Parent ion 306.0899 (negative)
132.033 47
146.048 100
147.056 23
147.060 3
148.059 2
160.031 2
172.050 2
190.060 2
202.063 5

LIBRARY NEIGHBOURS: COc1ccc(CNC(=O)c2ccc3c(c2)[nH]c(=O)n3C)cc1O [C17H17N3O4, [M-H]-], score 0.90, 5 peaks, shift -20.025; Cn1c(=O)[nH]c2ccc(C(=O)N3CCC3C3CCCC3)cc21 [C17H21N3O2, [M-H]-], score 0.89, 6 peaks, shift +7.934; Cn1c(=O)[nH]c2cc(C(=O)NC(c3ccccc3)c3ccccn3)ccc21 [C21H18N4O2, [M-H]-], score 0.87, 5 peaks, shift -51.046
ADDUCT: [M-H]-
FORMULA: C14H14FN3O4
FRAGMENTS: 147.056 C8H7N2O-; 146.048 C8H6N2O-; 132.033 C7H4N2O-
NAME: 3-fluoro-1-(3-methyl-2-oxo-2,3-dihydro-1H-1,3-benzodiazole-5-carbonyl)pyrrolidine-3-carboxylic acid
SMILES: Cn1c(=O)[nH]c2ccc(C(=O)N3CCC(F)(C(=O)O)C3)cc21
INSTRUMENT: Bruker timsTOF Pro 2
COLLISION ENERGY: 60 eV
CCS: 170.5
